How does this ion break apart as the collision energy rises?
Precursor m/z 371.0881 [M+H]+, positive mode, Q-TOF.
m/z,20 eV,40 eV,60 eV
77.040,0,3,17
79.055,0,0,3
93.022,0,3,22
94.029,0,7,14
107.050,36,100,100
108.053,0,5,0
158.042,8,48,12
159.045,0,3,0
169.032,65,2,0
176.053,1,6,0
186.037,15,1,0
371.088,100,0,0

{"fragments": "169.032 C8H9O2S+, 158.042 C7H6F2NO+, 94.029 C5H4NO+", "formula": "C16H16F2N2O4S", "name": "6-(2,2-difluoroethoxy)-N-[(4-methanesulfonylphenyl)methyl]pyridine-2-carboxamide", "smiles": "CS(=O)(=O)c1ccc(CNC(=O)c2cccc(OCC(F)F)n2)cc1"}
